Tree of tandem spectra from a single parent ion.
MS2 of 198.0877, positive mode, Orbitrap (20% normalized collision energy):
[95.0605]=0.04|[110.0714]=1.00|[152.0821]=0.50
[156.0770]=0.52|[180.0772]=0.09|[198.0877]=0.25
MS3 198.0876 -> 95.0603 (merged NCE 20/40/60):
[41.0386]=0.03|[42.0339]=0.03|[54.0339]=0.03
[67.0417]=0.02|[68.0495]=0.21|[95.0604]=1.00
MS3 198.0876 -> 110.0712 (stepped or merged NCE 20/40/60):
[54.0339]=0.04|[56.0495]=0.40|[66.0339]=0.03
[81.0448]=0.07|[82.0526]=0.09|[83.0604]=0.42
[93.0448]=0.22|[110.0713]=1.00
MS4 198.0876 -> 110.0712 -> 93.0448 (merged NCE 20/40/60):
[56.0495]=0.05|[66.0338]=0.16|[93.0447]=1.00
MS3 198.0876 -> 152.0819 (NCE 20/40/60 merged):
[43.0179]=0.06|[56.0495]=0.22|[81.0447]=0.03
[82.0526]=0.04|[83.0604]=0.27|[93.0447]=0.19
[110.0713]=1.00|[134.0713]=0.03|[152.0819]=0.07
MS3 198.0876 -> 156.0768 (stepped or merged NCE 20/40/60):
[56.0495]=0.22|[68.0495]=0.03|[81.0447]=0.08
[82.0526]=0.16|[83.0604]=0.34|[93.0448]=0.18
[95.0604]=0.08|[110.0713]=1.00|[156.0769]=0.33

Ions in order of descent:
C8H12N3O3+ -(C3H5NO3)-> C5H7N2+
C8H12N3O3+ -(C3H4O3)-> C5H8N3+ -(H3N)-> C5H5N2+
C8H12N3O3+ -(CH2O2)-> C7H10N3O+
C8H12N3O3+ -(C2H2O)-> C6H10N3O2+
Which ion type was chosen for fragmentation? [M+H]+. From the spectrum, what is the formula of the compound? C8H11N3O3. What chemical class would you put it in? Amino acids, peptides, and analogues. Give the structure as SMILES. CC(=O)NC(Cc1cnc[nH]1)C(=O)O. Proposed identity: N-Acetyl-L-histidine. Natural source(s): Caenorhabditis elegans.
